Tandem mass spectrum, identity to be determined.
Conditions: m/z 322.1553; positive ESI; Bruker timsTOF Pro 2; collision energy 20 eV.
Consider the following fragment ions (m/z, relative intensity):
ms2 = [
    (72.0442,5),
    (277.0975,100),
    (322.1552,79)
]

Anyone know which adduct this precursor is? [M+H]+
Which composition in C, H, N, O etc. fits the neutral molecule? C19H19N3O2
Functional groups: amide; methoxy; benzene ring; pyrazole
SMILES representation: COc1ccc(-c2nn(-c3ccccc3)cc2C(=O)N(C)C)cc1
